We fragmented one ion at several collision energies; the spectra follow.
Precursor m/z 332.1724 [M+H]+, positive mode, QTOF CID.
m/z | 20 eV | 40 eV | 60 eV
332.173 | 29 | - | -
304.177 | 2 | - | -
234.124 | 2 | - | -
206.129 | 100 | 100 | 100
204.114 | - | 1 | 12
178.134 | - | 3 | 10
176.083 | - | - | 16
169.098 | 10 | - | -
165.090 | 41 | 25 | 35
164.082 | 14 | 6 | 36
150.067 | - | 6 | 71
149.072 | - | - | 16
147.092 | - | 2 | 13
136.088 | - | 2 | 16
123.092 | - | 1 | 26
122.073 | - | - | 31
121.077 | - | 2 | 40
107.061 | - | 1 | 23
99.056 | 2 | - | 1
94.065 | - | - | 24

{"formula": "C16H21N5O3", "smiles": "C1CN(C(CC)C(=O)Nc2cc(C)on2)Cc2cc(=O)n(C)nc21", "name": "N-(5-methyl-1,2-oxazol-3-yl)-2-{2-methyl-3-oxo-2H,3H,5H,6H,7H,8H-pyrido[4,3-c]pyridazin-6-yl}butanamide"}
